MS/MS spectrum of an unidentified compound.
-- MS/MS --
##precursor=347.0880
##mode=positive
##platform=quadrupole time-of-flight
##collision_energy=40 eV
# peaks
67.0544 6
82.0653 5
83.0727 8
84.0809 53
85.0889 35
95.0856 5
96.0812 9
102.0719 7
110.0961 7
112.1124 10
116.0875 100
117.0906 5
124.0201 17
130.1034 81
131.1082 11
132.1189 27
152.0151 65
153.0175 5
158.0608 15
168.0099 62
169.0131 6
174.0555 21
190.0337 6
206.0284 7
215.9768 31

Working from [M+H]+: M = 347.0880 - 1.0073 = 346.0807 Da.
Accurate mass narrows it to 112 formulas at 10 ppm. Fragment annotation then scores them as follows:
C14H14ClF3N4O -0.3 ppm, 87%
C14H16F2N2O4S +2.4 ppm, 95%
C11H21Cl2FN4OS +2.9 ppm, 89%
Note: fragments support C14H16F2N2O4S best. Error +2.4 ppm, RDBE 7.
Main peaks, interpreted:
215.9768 C7H3FNO4S+, loss of C7H14FN
130.1034 C7H13FN+, loss of C7H4FNO4S
116.0875 C6H11FN+, loss of C8H6FNO4S
85.0889 C5H11N+, loss of C9H6F2NO4S
84.0809 C5H10N+, loss of C9H7F2NO4S; tetrahydropyridinium (piperidine type)
For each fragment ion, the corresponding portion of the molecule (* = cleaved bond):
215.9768 *S(=O)(=O)c1cc2oc(=O)[nH]c2cc1F
130.1034 *N1CCCC(CCF)C1
85.0889 *C1CCCN(*)C1
84.0809 *C1CCCN(*)C1
The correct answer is 5-fluoro-6-{[3-(2-fluoroethyl)piperidin-1-yl]sulfonyl}-2,3-dihydro-1,3-benzoxazol-2-one, C14H16F2N2O4S, SMILES O=c1[nH]c2cc(F)c(S(=O)(=O)N3CCCC(CCF)C3)cc2o1.
